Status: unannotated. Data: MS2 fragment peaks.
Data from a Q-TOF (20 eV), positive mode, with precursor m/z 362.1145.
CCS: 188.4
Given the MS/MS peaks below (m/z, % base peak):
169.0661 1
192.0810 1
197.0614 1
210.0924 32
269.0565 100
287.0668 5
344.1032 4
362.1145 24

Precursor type [M+H]+; M(neutral) = 362.1145 - 1.0073 = 361.1072 Da.
Candidates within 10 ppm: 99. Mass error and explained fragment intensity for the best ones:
C17H16FN3O5 -0.5 ppm, 100%
C12H17ClFN7O3 +1.9 ppm, 100%
C11H17FN7O4P +2.4 ppm, 100%
C20H15N3O4 +2.7 ppm, 100%
C10H13F2N9O4 +3.8 ppm, 100%
Fragment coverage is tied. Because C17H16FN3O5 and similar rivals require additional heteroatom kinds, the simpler C20H15N3O4 is chosen (+2.7 ppm; RDBE 15).
Product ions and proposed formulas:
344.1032 C20H14N3O3+, loss of water (H2O)
269.0565 C14H9N2O4+, loss of C6H7N
210.0924 C14H12NO+, loss of C6H4N2O3
Formula C20H15N3O4 - structure c1ccc(C(=O)Nc2ccccc2)cc1Cn1nc(-c2ccco2)oc1=O.
